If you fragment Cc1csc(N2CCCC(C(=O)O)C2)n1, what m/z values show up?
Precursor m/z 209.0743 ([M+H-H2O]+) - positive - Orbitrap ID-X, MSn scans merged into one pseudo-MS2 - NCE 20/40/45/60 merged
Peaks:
42.0337;0.04 44.0494;0.04 44.9793;0.07 53.0383;0.05 65.0382;0.03 67.0539;0.15 73.0104;0.03 79.0208;0.03 88.0214;0.04 94.0648;0.05 113.0290;0.09 116.0162;0.44 139.0320;0.09 153.0479;0.12 191.0634;0.23 209.0742;1.00
